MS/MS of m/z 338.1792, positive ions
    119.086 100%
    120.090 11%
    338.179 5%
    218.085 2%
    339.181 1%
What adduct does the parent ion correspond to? [M+H]+
Give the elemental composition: C18H27NO3S
Which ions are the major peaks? 119.086 C9H11+
Notes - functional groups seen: sulfone, tertiary amine, benzene ring
Resolved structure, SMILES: Cc1cccc(C)c1CN(CC1CCCO1)C1CCS(=O)(=O)C1
Instrument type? Bruker timsTOF Pro 2
CE: 20 eV
CCS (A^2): 176.3
